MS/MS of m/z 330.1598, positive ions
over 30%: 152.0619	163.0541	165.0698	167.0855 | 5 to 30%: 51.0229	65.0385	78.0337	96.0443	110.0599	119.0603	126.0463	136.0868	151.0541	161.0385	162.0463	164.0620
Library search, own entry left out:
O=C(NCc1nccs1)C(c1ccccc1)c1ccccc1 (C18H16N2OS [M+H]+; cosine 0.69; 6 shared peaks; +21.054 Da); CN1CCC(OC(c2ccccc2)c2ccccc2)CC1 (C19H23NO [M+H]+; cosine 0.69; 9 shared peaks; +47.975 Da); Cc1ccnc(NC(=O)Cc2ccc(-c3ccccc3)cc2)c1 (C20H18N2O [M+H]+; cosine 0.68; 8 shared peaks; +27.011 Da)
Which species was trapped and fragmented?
[M+H]+
Formula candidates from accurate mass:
C21H19N3O (-0.9 ppm), C12H25ClFN3O4 (+2.3 ppm), C16H19F4N3 (+3.1 ppm), C12H28ClN3O3S (-4.5 ppm); 21 CHNOPSFCl formulas within 5 ppm
What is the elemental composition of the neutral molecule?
C21H19N3O
Precursor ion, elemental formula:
C21H20N3O+
Key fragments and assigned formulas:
167.0855 C13H11+, 165.0698 C13H9+, 136.0868 C7H10N3+, 119.0603 C7H7N2+, 78.0337 C5H4N+
SMILES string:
c1ccccc1C(C(=O)NN=C(C)c1ccccn1)c1ccccc1
MS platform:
Orbitrap ID-X, MSn scans merged into one pseudo-MS2
Which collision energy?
NCE 20/30/40/60 merged
